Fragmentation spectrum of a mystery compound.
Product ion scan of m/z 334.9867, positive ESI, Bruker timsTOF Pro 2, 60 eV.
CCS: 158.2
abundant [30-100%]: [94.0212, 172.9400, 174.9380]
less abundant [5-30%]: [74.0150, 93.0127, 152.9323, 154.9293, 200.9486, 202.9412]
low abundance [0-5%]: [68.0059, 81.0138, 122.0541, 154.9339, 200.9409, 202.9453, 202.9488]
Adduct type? [M+H]+. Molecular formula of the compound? C11H12BrFN2O2S. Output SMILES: CN(C(C)CC#N)S(=O)(=O)c1ccc(F)c(Br)c1.
